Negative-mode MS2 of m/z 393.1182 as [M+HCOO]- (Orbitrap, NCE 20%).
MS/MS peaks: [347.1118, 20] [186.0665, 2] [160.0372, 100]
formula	C17H15F3N4O
fragments	347.1118 C17H14F3N4O-; 160.0372 C7H5F3N-
neutral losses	CH2O2 (formic acid from the adduct) to 347.1118
smiles	c1cc2c(cc1NC(=O)Nc1cccc(C(F)(F)F)c1)nc(C)n2C
